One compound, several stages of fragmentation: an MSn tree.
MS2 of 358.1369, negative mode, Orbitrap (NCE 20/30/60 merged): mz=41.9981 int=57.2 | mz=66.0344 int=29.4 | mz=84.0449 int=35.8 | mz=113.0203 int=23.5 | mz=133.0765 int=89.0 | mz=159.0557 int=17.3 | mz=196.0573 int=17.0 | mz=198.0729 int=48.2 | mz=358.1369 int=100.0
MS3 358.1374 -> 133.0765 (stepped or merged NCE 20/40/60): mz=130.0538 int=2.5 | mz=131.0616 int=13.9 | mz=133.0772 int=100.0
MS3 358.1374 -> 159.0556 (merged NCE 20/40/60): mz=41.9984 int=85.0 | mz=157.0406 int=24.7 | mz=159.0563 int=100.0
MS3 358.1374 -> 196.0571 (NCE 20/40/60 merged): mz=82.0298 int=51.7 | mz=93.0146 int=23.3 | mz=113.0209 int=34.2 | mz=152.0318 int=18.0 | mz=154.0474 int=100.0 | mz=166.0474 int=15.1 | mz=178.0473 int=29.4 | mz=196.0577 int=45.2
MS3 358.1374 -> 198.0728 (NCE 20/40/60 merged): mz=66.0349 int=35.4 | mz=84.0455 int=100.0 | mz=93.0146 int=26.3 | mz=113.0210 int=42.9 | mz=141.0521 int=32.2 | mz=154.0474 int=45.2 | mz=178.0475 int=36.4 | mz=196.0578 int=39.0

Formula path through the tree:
C19H18F2N3O2- -(C11H9F2NO2)-> C8H9N2-
C19H18F2N3O2- -(C10H11F2NO)-> C9H7N2O-
Question: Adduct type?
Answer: [M-H]-
Question: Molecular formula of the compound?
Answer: C19H19F2N3O2
Question: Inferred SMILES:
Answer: c1(F)ccc(C2CC(O)CN2C(=O)Nc2ccc3c(n2)CCC3)cc1F
